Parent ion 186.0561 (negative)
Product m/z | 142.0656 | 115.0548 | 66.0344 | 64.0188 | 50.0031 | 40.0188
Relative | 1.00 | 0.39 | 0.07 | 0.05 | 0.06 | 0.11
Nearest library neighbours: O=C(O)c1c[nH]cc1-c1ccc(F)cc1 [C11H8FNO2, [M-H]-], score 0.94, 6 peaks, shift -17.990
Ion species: [M-H]-
Formula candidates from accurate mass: C11H9NO2 (+0.3 ppm), C6H12F3NS (-4.7 ppm), C6H10ClN5 (+4.8 ppm)
Neutral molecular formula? C11H9NO2
For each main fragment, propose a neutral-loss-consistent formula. 142.0656 C10H8N-; 66.0344 C4H4N-; 64.0188 C4H2N-
Which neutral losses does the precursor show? CO2 (carbon dioxide) to 142.0656
Does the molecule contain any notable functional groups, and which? carboxylic acid, benzene ring
Proposed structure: O=C(O)c1[nH]ccc1-c1ccccc1
Instrument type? Orbitrap ID-X
Which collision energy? NCE 60%
